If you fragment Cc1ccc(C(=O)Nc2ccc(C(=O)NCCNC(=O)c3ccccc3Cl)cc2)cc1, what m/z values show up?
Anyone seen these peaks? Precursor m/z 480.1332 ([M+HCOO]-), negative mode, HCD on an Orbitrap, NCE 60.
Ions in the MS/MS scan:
41.9982, 41
210.0923, 31
235.0876, 13
249.1033, 39
279.1139, 100
287.0493, 10
